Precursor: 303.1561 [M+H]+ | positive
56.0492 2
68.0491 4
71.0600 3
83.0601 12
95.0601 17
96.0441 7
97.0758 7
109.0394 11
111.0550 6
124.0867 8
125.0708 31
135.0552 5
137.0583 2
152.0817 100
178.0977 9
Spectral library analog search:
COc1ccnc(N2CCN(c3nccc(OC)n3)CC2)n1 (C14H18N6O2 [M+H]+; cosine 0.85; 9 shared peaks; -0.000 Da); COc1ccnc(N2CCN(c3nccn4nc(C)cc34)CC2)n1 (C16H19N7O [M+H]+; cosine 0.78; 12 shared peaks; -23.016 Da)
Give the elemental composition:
C14H18N6O2
Annotate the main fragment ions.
152.0817 C7H10N3O+; 109.0394 C5H5N2O+; 83.0601 C4H7N2+
Can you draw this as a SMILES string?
COc1ccnc(N2CCN(c3nccn(C)c3=O)CC2)n1
Identity:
3-[4-(4-methoxypyrimidin-2-yl)piperazin-1-yl]-1-methyl-1,2-dihydropyrazin-2-one
MS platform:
Orbitrap ID-X
Energy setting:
NCE 60%
